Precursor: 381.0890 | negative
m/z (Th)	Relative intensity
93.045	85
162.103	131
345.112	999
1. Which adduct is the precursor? [M+Cl]-
2. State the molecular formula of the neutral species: C17H19ClN4O2
3. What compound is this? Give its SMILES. COc1cc(NC(=O)N2CCN(c3ccncc3)CC2)ccc1Cl
4. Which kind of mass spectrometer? Orbitrap ID-X, MSn scans merged into one pseudo-MS2
5. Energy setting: NCE 15/20/40/60 merged
